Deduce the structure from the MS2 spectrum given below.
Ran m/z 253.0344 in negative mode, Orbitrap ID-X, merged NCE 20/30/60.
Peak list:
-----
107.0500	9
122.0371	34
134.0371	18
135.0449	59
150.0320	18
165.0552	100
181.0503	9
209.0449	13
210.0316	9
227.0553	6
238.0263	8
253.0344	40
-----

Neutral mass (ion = [M-H]-): 253.0344 + 1.0073 = 254.0417 Da.
Neutral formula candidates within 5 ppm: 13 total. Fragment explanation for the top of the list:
C12H11FO3S +1.5 ppm, 84%
C10H13F3S2 +2.4 ppm, 42%
C9H12F2O4S -3.0 ppm, 92%
C11H10O7 -3.8 ppm, 92%
Result: C11H10O7 (-3.8 ppm, RDBE 7). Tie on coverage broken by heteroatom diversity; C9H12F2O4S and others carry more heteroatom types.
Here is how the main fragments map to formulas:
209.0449 C10H9O5-, loss of carbon dioxide (CO2)
181.0503 C9H9O4-, loss of C2O3
165.0552 C9H9O3-, loss of C2O4
150.0320 C8H6O3-, loss of C3H3O4
135.0449 C8H7O2-, loss of C3H2O5
134.0371 C8H6O2-, loss of C3H3O5
122.0371 C7H6O2-, loss of C4H3O5
107.0500 C7H7O-, loss of C4H2O6
Name: (+/-)-strobide B; Formula: C11H10O7; SMILES: COc1c(C)c(O)c(C(=O)O)c2c1C(=O)OC2O
Which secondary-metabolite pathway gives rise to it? Polyketides; Cyclic polyketides; Phthalide derivatives
Taxa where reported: Coccomyces strobi
